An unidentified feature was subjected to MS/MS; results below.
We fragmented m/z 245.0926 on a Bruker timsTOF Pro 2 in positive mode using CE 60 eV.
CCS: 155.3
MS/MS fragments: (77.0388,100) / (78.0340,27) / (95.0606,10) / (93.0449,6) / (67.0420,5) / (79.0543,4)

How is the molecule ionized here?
[M+H]+
Formula:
C13H12N2O3
What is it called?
N-(2-hydroxypyridin-3-yl)-2-phenoxyacetamide
Structure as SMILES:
O=C(COc1ccccc1)Nc1cccnc1O
